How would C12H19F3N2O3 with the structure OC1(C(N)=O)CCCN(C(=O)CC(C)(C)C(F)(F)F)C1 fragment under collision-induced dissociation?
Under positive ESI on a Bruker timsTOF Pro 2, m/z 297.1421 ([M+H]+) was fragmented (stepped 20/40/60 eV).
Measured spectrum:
145.098; 100 | 100.076; 64 |
297.142; 46 | 85.045; 21 |
127.087; 12 | 252.121; 11 |
153.053; 8 | 110.060; 8 |
105.051; 7 | 84.081; 7 |
82.065; 6 | 77.020; 5 |
116.071; 4 | 128.071; 3 |
71.049; 3 | 98.060; 2
